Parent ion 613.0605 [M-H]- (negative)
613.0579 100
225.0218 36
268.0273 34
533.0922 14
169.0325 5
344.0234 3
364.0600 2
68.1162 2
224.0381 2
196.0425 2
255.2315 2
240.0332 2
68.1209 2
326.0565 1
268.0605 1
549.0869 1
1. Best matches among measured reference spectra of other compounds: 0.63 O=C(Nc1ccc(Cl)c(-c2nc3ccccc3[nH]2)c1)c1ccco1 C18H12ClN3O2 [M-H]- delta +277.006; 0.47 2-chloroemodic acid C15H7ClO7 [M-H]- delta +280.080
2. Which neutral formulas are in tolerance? C29H24Cl2N2O7S (-0.6 ppm), C39H11ClN6O (-0.8 ppm), C17H25Cl2F5N2O12 (-4.4 ppm); 587 CHNOPSFCl formulas within 5 ppm
3. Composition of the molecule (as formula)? C29H24Cl2N2O7S
4. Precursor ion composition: C29H23Cl2N2O7S-
5. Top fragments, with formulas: 533.0922 C28H22ClN2O5S-; 169.0325 C8H9O2S-
6. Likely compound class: Organic acids and derivatives > Carboxylic acids and derivatives > Amino acids, peptides, and analogues
7. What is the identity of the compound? Lifitegrast
8. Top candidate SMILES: CS(=O)(=O)c1cccc(CC(NC(=O)c2c(Cl)cc3c(c2Cl)CCN(C(=O)c2ccc4ccoc4c2)C3)C(=O)O)c1
9. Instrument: Orbitrap ID-X
10. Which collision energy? NCE 20%
